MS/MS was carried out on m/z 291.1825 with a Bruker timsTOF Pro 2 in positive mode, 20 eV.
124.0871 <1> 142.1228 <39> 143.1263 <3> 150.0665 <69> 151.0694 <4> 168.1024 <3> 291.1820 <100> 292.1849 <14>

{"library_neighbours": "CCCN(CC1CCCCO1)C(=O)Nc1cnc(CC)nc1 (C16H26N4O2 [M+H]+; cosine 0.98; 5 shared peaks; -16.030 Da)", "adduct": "[M+H]+", "candidate_formulas": "C14H27ClN2O2 (-3.0 ppm), C15H22N4O2 (+3.3 ppm), C10H23ClN8 (+6.2 ppm); 12 CHNOPSFCl formulas within 10 ppm", "formula": "C15H22N4O2", "fragments": "150.0665 C7H8N3O+; 142.1228 C8H16NO+", "smiles": "Cc1cc(NC(=O)N2CCOC3(CCCC3)C2)nnc1C"}
